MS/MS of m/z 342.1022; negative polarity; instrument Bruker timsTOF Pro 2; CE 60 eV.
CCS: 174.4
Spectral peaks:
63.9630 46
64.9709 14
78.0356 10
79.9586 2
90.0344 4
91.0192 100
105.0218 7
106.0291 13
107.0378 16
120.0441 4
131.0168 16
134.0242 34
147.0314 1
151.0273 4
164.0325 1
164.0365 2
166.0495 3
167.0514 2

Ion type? [M-H]-. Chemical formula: C15H21NO6S. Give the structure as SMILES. CCOC(CS(=O)(=O)Nc1c(O)cccc1C(=O)OC)C1CC1.
